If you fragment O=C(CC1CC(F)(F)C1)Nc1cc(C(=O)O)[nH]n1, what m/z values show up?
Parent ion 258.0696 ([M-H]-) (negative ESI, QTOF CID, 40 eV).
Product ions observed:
minor (<5%) at m/z 65.0393, 85.0460.
moderate (5-30%) at m/z 65.0147, 82.0410, 91.0190, 109.0406, 111.0250, 133.0415.
major (>30%) at m/z 153.0474, 173.0540.
Collision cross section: 152.4
